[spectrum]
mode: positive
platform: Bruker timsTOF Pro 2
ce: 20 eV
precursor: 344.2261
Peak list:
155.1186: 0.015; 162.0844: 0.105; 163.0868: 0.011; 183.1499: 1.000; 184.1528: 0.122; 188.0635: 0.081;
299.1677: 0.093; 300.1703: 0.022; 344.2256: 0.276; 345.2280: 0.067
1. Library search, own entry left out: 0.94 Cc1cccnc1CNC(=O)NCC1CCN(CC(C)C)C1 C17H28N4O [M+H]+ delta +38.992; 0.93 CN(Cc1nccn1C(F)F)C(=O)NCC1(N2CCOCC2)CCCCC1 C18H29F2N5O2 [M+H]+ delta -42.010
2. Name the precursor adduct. [M+H]+
3. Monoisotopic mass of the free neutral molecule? 343.2184
4. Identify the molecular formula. C16H27F2N5O
5. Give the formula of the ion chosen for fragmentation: C16H28F2N5O+
6. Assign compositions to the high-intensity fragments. 299.1677 C14H21F2N4O+; 183.1499 C10H19N2O+; 162.0844 C6H10F2N3+
7. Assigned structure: CN(C)C1(CNC(=O)NCCc2nccn2C(F)F)CCCCC1
8. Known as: 3-{2-[1-(difluoromethyl)-1H-imidazol-2-yl]ethyl}-1-{[1-(dimethylamino)cyclohexyl]methyl}urea
